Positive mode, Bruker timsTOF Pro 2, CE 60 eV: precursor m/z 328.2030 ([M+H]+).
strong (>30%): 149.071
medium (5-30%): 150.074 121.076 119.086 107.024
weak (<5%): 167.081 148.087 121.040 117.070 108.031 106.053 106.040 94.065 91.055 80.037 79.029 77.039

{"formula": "C19H25N3O2", "groups": "amide; alcohol; benzene ring; imidazole", "smiles": "Cc1ccc(CC(CO)NC(=O)c2cn3c(n2)CCCC3)cc1C"}
